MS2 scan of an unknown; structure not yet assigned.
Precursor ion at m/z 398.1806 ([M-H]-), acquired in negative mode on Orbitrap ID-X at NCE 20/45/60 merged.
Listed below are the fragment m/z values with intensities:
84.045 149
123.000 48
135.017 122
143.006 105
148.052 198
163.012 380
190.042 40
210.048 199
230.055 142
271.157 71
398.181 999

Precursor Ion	C18H23F3N5O2-
Formula	C18H24F3N5O2
Rdbe	8
Groups	lactam, urea, piperidine, pyrazole, trifluoromethyl
Smiles	C1(c2nn(CC(F)(F)F)cc2NC(=O)N2CCC(N3CCCC3=O)CC2)CC1
